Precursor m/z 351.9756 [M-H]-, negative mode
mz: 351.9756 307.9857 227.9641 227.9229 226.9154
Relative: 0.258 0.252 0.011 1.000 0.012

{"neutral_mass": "352.9834", "formula": "C13H12BrN3O2S", "precursor_ion": "C13H11BrN3O2S-", "groups": "lactone; thioether; pyridine; imidazole; aryl bromide", "smiles": "O=C1OC(CSc2nc3ncc(Br)cc3[nH]2)CC12CC2", "instrument": "Orbitrap ID-X", "collision_energy": "NCE 20"}
